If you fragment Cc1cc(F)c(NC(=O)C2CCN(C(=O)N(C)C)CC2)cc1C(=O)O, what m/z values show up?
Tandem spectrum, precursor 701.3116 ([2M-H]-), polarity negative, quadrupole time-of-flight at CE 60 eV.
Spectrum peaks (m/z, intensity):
dominant, over 30%: 110.061 [C6H8NO-], 124.056 [C7H7FN-], 181.098 [C9H13N2O2-], 286.157 [C16H20N3O2-], 330.146 [C17H20N3O4-] | intermediate, 5 to 30%: 113.072 [C5H9N2O-], 155.119 [C8H15N2O-], 186.092 [C12H12NO-], 217.114 [C13H14FN2-] | minor, up to 5%: 136.041 [C7H6NO2-]
CCS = 267.9
